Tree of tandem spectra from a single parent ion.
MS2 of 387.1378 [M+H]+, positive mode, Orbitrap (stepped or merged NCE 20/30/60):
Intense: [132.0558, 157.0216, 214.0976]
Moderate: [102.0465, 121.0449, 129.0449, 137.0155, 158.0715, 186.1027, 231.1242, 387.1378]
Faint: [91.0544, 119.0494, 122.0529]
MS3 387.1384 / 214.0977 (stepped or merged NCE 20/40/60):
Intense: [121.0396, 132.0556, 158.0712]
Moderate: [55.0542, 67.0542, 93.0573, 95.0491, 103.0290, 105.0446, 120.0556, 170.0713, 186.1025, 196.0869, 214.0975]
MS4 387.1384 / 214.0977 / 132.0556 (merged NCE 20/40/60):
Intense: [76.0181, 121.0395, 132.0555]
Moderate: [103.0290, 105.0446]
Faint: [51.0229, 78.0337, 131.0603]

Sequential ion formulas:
C20H21ClFN4O+, minus C8H9ClFN gives C12H12N3O+, minus C5H6O gives C7H6N3+
What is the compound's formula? C20H20ClFN4O. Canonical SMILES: CC(NC(=O)C1CCN(c2ccc(C#N)cn2)CC1)c1ccc(Cl)c(F)c1.
